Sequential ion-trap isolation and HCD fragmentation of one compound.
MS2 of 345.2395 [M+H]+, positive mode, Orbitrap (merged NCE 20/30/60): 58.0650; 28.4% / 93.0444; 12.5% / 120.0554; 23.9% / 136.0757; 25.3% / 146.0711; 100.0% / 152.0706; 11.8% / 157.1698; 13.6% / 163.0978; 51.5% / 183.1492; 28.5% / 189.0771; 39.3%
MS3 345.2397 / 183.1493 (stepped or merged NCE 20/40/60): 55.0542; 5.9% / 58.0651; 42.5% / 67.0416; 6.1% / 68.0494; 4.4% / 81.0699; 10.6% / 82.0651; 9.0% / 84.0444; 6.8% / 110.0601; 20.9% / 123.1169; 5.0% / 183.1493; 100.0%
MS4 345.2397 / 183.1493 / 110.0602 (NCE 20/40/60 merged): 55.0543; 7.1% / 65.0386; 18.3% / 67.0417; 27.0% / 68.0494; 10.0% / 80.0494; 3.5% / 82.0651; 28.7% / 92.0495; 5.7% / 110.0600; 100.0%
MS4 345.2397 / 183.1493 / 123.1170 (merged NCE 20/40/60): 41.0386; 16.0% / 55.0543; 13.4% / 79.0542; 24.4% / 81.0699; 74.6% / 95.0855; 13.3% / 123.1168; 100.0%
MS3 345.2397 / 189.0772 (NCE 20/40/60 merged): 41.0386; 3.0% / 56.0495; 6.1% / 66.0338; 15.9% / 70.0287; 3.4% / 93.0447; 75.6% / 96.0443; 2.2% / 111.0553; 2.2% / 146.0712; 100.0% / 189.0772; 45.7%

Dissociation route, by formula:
C18H29N6O+, minus C8H10N4 gives C10H19N2O+, minus C4H11N gives C6H8NO+
C18H29N6O+, minus C8H10N4 gives C10H19N2O+, minus CH4N2O gives C9H15+
C18H29N6O+, minus C9H20N2 gives C9H9N4O+
What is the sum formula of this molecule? C18H28N6O
Give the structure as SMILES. CC(NC(=O)NC1CC(C)(C)NC(C)(C)C1)c1nnc2ccccn12
